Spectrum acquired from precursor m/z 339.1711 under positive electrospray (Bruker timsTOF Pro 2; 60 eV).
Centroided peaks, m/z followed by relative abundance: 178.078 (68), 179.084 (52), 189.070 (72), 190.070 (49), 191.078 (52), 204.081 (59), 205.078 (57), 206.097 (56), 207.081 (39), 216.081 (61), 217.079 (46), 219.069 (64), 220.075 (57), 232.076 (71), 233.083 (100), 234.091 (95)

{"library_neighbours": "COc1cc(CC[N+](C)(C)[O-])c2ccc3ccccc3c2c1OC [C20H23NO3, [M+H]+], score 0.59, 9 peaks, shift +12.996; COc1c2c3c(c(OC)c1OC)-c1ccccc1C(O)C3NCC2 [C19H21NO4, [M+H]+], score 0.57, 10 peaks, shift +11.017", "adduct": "[M+H]+", "formula": "C20H22N2O3", "fragments": "234.091 C16H12NO+; 233.083 C16H11NO+; 232.076 C16H10NO+; 219.069 C15H9NO+; 216.081 C16H10N+", "groups": "amide, methoxy, tertiary amine, benzene ring, furan", "smiles": "COCc1cccc(NC(=O)c2oc3ccccc3c2CN(C)C)c1", "name": "3-[(dimethylamino)methyl]-N-[3-(methoxymethyl)phenyl]-1-benzofuran-2-carboxamide"}
